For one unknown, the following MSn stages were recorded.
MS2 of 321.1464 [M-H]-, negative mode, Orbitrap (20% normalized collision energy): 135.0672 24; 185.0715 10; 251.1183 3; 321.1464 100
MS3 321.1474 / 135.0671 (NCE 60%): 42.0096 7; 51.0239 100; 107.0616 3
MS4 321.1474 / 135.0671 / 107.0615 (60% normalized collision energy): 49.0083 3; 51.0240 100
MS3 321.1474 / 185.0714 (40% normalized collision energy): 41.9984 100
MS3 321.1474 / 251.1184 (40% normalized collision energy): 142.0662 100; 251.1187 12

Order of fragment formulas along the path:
C17H17N6O-, minus C11H10N2O gives C6H7N4-, minus N2 gives C6H7N2-
C17H17N6O-, minus C6H8N4 gives C11H9N2O-
C17H17N6O-, minus CH2N4 gives C16H15N2O-
{"formula": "C17H18N6O", "smiles": "Cc1ccnc2ccc(C(=O)NC3(c4nn[nH]n4)CCCC3)cc12"}
